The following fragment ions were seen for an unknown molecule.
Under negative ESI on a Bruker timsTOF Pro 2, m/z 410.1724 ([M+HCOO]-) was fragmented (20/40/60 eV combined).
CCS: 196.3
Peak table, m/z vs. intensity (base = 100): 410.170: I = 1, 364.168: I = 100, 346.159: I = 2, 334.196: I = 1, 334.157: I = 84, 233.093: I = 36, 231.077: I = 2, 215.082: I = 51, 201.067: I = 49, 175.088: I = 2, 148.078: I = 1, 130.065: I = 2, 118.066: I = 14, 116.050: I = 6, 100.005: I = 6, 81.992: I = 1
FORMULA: C21H23N3O3
RDBE: 12
SMILES: O=C(NCC(=O)N1CC(CO)c2ccccc21)N1CCc2ccccc2C1
NAME: N-{2-[3-(hydroxymethyl)-2,3-dihydro-1H-indol-1-yl]-2-oxoethyl}-1,2,3,4-tetrahydroisoquinoline-2-carboxamide
